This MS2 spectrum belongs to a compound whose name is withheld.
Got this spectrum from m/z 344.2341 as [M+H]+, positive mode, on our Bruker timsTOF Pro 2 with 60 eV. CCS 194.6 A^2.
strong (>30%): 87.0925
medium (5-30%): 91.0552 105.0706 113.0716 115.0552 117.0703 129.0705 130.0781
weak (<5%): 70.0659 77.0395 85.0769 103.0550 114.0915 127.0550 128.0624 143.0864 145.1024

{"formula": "C20H29N3O2", "smiles": "CC(C)C(=O)N1CCN(C(=O)NC2CC(C)(c3ccccc3)C2)CC1"}
